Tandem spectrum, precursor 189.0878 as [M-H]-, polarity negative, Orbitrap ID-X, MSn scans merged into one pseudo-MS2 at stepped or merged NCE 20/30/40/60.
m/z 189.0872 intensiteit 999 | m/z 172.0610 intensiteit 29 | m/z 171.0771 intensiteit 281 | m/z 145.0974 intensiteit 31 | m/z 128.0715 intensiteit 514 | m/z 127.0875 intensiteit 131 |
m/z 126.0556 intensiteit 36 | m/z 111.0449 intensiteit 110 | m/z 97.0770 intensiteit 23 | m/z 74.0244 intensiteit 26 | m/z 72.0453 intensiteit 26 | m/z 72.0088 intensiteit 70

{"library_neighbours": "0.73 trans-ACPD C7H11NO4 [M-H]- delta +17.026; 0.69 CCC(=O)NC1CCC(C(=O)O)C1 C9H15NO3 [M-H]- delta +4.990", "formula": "C7H14N2O4", "fragments": "171.0771 C7H11N2O3-, 128.0715 C6H10NO2-, 127.0875 C6H11N2O-, 111.0449 C6H7O2-, 72.0088 C2H2NO2-", "neutral_losses": "H2O (water) to 171.0771", "diagnostic_ions": "74.0244 = glycinate", "class": "Organic acids and derivatives / Carboxylic acids and derivatives", "smiles": "NC(CCCC(N)C(=O)O)C(=O)O", "name": "2,6-Diaminopimelic acid"}
